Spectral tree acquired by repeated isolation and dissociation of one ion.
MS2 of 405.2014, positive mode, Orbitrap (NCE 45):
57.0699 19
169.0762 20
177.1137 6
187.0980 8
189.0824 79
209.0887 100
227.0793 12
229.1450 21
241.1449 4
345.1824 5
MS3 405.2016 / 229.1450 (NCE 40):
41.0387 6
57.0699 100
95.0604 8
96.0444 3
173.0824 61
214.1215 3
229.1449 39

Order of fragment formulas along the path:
C20H24F3N6+, minus C7H7F3N2 gives C13H17N4+
1. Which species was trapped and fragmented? [M+H]+
2. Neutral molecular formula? C20H23F3N6
3. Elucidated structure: C1CC(c2nnc3ccc(C(C)(C)C)nn23)CCN1c1ncccc1C(F)(F)F
